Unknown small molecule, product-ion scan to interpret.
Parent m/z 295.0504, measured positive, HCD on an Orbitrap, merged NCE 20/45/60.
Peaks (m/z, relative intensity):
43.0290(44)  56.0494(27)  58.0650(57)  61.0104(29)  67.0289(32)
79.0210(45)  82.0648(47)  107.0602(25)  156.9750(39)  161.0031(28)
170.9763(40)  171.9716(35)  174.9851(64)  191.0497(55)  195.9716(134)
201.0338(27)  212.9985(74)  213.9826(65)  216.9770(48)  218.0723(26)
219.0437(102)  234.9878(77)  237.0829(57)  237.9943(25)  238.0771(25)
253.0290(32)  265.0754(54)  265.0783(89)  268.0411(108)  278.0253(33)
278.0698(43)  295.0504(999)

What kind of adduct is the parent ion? [M+H]+
Molecular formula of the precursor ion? C13H13Cl2N4+
Interpret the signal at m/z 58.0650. C3H8N+
Q: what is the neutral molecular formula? C13H12Cl2N4
Equivalents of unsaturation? 9
2D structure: Nc1nc(NC2CC2)cc(-c2cccc(Cl)c2Cl)n1
